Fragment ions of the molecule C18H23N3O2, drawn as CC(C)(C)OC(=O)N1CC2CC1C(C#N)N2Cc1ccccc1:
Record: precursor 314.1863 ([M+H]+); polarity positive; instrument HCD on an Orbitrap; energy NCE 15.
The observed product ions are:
strong (>30%): 141.0657 231.1127 [C13H15N2O2+] 258.1236 [C14H16N3O2+]
medium (5-30%): 57.0698 [C4H9+] 91.0542 [C7H7+] 187.1228 [C12H15N2+] 314.1861 [C18H24N3O2+]
weak (<5%): 214.1338 [C13H16N3+]
